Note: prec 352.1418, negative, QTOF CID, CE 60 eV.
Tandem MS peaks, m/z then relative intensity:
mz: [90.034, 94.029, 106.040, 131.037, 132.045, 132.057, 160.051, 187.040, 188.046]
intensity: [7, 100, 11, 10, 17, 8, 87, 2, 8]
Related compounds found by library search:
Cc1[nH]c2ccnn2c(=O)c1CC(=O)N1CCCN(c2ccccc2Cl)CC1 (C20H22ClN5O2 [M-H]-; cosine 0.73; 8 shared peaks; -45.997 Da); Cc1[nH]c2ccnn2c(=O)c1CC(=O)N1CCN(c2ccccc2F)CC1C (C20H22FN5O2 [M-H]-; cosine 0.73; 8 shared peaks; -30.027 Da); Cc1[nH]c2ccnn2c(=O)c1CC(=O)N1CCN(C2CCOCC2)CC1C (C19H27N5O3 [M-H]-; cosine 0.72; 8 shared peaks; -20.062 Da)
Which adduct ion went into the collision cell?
[M-H]-
Q: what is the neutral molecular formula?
C18H19N5O3
Fragment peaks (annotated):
188.046 C9H6N3O2-; 160.051 C8H6N3O-; 132.057 C7H6N3-; 132.045 C8H6NO-; 106.040 C5H4N3-; 94.029 C5H4NO-; 90.034 C6H4N-
Annotation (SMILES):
C(C(=O)N1CCC(Oc2ccncc2)C1)c1c(C)[nH]c2ccnn2c1=O
